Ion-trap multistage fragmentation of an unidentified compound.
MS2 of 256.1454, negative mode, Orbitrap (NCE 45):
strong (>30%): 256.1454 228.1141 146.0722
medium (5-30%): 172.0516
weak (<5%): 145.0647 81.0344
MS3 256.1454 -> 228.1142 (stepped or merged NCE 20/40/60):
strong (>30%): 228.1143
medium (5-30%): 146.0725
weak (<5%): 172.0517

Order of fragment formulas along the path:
C15H18N3O- -(C2H4)-> C13H14N3O-
How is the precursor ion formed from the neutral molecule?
[M-H]-
Predicted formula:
C15H19N3O
Any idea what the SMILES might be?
Cc1cccn2c(NC(=O)C(C)C3CCC3)cnc12
